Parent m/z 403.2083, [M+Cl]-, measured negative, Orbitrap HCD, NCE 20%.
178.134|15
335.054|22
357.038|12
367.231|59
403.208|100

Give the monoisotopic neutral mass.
368.2388
Formula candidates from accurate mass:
C19H30F2N4O (+0.4 ppm), C22H29FN4 (+3.5 ppm), C18H34F2O5 (+4.0 ppm), C17H35F2N2O2P (-4.1 ppm), C12H27F3N10 (+4.5 ppm); 16 CHNOPSFCl formulas within 5 ppm
Elemental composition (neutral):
C19H30F2N4O
Proposed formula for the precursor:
C19H30ClF2N4O-
Total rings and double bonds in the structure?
6
Which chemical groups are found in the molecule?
urea, pyrazole
Structure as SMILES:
Cc1cn(C2CCCCC2)nc1NC(=O)NC(C)C1CCC(F)(F)CC1
